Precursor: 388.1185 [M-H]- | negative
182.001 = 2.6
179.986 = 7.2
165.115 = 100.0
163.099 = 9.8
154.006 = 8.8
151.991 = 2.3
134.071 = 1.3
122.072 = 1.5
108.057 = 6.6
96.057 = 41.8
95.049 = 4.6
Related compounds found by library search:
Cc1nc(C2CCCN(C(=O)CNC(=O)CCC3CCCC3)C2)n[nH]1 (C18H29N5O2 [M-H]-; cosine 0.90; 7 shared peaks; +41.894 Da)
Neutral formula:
C18H20ClN5O3
Ring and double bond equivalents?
11
Annotation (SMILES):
Cc1nc(C2CCCN(C(=O)CN3C(=O)COc4ccc(Cl)cc43)C2)n[nH]1
Instrument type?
Bruker timsTOF Pro 2
CE:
60 eV
Collision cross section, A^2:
186.7
